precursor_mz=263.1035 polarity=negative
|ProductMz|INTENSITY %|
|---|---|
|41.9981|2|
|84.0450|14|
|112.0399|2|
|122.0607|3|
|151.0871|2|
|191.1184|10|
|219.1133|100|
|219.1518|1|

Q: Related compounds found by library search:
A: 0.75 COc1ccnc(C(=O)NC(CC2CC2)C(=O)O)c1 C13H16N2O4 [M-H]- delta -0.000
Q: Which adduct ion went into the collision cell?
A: [M-H]-
Q: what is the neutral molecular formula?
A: C13H16N2O4
Q: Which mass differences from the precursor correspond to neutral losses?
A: CO2 (carbon dioxide) to 219.1133
Q: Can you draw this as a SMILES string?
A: O=C(O)c1ncoc1C1CCCN(C(=O)C2CC2)C1
Q: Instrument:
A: Orbitrap ID-X
Q: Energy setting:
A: NCE 30
